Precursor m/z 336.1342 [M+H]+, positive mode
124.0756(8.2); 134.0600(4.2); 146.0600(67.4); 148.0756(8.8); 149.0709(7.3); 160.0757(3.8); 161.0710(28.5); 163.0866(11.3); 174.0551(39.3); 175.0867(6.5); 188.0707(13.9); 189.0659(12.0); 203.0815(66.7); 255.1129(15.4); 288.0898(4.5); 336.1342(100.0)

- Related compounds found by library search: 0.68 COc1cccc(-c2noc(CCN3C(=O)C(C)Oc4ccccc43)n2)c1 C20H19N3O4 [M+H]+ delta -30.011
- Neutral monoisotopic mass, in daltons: 335.1270
- Candidate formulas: C19H17N3O3 (-0.2 ppm), C9H15F2N9O3 (+1.0 ppm), C11H19ClFN7O2 (-1.1 ppm), C12H22F4NO3P (-1.3 ppm), C14H17F4N3O2 (+3.7 ppm); 26 CHNOPSFCl formulas within 5 ppm
- What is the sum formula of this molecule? C19H17N3O3
- What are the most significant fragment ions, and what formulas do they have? 203.0815 C11H11N2O2+; 188.0707 C11H10NO2+; 174.0551 C10H8NO2+; 161.0710 C9H9N2O+; 146.0600 C9H8NO+
- Deduced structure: COc1ccccc1-c1cc(CNc2nc3cc(C)ccc3o2)on1
- Which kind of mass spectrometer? Orbitrap ID-X
- CE: NCE 20%
